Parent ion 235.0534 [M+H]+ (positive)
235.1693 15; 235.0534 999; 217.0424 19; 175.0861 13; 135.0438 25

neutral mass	234.0463
candidate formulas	C11H10N2O2S (-0.7 ppm), C8H14ClF3S (+1.9 ppm), C6H13F3N2S2 (-4.7 ppm); 15 CHNOPSFCl formulas within 5 ppm
formula	C11H10N2O2S
rdbe	8
name	3-[(2-amino-1,3-thiazol-5-yl)methyl]benzoic acid
smiles	Nc1ncc(Cc2cccc(C(=O)O)c2)s1
instrument	Orbitrap ID-X
collision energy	NCE 20%
